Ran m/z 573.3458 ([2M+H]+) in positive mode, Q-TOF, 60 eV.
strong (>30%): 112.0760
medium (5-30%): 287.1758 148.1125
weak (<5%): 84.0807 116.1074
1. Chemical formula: C17H22N2O2
2. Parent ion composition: C34H45N4O4+
3. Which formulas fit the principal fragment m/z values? 287.1758 C17H23N2O2+; 148.1125 C10H14N+; 112.0760 C6H10NO+; 84.0807 C5H10N+
4. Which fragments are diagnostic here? 84.0807 = tetrahydropyridinium (piperidine type)
5. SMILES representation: CN1C(=O)CCCC1C(=O)N1CCCc2ccccc2C1
